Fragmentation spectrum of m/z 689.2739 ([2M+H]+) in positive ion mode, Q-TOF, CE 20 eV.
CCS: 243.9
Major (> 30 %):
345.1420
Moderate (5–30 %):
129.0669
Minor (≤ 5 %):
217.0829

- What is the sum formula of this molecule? C19H18F2N2O2
- Hydrogen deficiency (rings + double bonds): 11
- Functional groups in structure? amide, lactam, benzene ring, aryl fluoride
- Candidate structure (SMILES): O=C1CCC(C(=O)NC(Cc2cccc(F)c2)c2cccc(F)c2)N1
